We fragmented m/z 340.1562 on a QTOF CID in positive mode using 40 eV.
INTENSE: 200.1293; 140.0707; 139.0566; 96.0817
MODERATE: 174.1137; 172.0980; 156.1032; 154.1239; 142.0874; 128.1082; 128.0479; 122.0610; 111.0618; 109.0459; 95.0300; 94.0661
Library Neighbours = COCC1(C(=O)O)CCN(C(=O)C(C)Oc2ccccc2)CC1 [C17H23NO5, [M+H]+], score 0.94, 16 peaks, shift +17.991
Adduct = [M+H]+
Candidate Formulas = C17H22FNO5 (+2.1 ppm), C12H23ClFN5O3 (+4.7 ppm), C15H21F4NO3 (+9.3 ppm); 44 CHNOPSFCl formulas within 10 ppm
Formula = C17H22FNO5
Rdbe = 7
Smiles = c1ccc(F)cc1OC(C)C(=O)N1CCC(COC)(C(=O)O)CC1
